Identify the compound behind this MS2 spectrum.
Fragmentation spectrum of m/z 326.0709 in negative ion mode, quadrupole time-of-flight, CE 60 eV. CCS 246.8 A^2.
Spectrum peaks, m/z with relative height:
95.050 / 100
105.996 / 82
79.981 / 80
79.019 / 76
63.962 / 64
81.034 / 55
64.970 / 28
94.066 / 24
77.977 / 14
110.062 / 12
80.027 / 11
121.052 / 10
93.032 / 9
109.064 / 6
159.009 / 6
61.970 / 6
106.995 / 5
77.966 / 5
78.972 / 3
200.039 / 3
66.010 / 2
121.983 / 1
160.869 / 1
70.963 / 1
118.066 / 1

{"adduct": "[M-H]-", "formula": "C14H17NO6S", "smiles": "c1coc(CC(C)NS(=O)(=O)c2c(C)oc(C)c2C(=O)O)c1"}
